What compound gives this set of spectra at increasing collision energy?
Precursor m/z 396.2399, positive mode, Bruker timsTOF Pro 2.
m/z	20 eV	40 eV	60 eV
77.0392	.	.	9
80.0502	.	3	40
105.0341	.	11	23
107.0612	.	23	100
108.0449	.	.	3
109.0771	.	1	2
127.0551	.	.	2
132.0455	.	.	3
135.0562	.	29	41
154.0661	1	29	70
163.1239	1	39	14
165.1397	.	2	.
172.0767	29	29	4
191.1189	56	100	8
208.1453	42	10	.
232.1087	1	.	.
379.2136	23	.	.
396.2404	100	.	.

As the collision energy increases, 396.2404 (C22H30N5O2+) gives way to 107.0612 (C6H7N2+) as the dominant ion.
adduct: [M+H]+
fragments: 379.2136 C22H27N4O2+; 208.1453 C11H18N3O+; 191.1189 C11H15N2O+; 172.0767 C11H10NO+; 163.1239 C10H15N2+; 154.0661 C11H8N+; 135.0562 C7H7N2O+; 107.0612 C6H7N2+
formula: C22H29N5O2
smiles: CC(C)Cn1ncc(C(=O)NC2CCN(c3ccccc3C(N)=O)C2)c1C1CC1
